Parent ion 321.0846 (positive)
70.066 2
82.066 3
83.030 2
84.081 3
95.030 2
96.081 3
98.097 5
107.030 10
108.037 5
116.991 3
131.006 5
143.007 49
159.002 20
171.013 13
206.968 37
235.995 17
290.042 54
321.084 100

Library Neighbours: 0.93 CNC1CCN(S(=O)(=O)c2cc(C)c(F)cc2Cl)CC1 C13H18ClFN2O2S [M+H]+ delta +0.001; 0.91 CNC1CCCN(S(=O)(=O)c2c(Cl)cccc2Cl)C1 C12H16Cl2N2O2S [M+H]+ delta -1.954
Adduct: [M+H]+
Formula: C13H18ClFN2O2S
Precursor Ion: C13H19ClFN2O2S+
Name: {[1-(2-chloro-4-fluoro-5-methylbenzenesulfonyl)pyrrolidin-2-yl]methyl}(methyl)amine
Smiles: CNCC1CCCN1S(=O)(=O)c1cc(C)c(F)cc1Cl
Instrument: Bruker timsTOF Pro 2
Collision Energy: stepped 20/40/60 eV
Ccs: 166.7
